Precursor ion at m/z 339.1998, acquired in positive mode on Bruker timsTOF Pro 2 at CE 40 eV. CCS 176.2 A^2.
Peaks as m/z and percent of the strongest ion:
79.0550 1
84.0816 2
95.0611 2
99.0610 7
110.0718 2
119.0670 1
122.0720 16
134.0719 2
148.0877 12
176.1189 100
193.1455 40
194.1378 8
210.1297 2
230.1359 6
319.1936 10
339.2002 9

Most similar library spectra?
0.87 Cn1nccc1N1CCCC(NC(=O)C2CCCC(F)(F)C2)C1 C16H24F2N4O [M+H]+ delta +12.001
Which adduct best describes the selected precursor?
[M+H]+
Top-ranked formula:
C17H24F2N4O
Identify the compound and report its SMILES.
Cc1ccc(N2CCCC(NC(=O)C3CCCC(F)(F)C3)C2)nn1
